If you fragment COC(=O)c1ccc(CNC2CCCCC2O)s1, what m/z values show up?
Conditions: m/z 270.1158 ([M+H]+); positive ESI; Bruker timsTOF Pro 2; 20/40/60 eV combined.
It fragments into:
84.003/5 C4H4S+
97.011/5 C5H5S+
99.027/5 C5H7S+
111.998/7 C5H4OS+
127.022/38 C6H7OS+
155.017/100 C7H7O2S+
157.014/6
Collision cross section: 165.8
